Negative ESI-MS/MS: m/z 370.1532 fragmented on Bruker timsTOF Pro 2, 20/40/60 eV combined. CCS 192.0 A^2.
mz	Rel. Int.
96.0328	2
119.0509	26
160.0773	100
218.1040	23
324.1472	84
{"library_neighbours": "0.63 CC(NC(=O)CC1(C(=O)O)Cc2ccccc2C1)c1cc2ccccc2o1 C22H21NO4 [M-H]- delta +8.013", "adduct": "[M+HCOO]-", "neutral_mass": "325.1539", "candidate_formulas": "C14H28FNO2S2 (+1.4 ppm), C17H19N5O2 (+3.5 ppm), C13H24FNO7 (+4.0 ppm), C14H20F5N3 (-8.4 ppm); 29 CHNOPSFCl formulas within 10 ppm", "formula": "C17H19N5O2", "groups": "urea; benzene ring; furan", "smiles": "CC(NC(=O)NCc1nnc2n1CCC2)c1cc2ccccc2o1"}
